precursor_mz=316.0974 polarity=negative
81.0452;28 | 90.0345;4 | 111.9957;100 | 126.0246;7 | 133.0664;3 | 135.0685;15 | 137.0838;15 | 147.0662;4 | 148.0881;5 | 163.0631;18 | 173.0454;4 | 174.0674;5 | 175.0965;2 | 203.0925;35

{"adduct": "[M-H]-", "candidate_formulas": "C15H16ClN5O (+1.1 ppm), C10H21FNO7P (+2.2 ppm), C15H15F4NO2 (+2.5 ppm), C10H24NO6PS (-4.8 ppm); 56 CHNOPSFCl formulas within 10 ppm", "formula": "C15H16ClN5O", "smiles": "O=C(NCc1nnc(C2CC2)n1C1CC1)c1ccncc1Cl", "instrument": "Bruker timsTOF Pro 2", "collision_energy": "40 eV", "ccs": "175.4"}
